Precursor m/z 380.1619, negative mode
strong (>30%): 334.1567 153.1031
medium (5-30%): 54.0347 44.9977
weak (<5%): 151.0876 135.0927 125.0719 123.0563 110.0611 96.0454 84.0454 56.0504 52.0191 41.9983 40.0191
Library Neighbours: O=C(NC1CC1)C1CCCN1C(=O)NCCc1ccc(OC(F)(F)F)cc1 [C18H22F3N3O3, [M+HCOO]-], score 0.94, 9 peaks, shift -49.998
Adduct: [M+HCOO]-
Formula: C17H22FN3O3
Diagnostic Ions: 41.9983 = cyanate
Smiles: c1c(CNC(=O)N2CCCC2C(=O)NC2CC2)ccc(OC)c1F
Instrument: Orbitrap ID-X, MSn scans merged into one pseudo-MS2
Collision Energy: stepped or merged NCE 15/20/40/60
